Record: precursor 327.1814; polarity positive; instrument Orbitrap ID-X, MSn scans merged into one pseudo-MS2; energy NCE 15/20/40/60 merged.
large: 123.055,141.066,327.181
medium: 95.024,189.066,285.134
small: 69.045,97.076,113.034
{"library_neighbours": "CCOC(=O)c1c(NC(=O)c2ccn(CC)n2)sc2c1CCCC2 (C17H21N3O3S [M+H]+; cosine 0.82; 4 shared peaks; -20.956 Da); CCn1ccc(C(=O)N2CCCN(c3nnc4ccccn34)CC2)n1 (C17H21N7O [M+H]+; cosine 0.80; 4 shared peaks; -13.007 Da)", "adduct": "[M+H]+", "neutral_mass": "326.1743", "candidate_formulas": "C14H27FO7 (+0.1 ppm), C18H22N4O2 (-0.5 ppm), C15H31FO2S2 (-2.5 ppm); 17 CHNOPSFCl formulas within 5 ppm", "formula": "C18H22N4O2", "fragments": "285.134 C15H17N4O2+, 123.055 C6H7N2O+, 95.024 C4H3N2O+", "smiles": "CCCN1C(=O)CCc2cc(NC(=O)c3ccn(CC)n3)ccc21", "name": "1-ETHYL-N-(2-OXO-1-PROPYL-1,2,3,4-TETRAHYDROQUINOLIN-6-YL)-1H-PYRAZOLE-3-CARBOXAMIDE"}
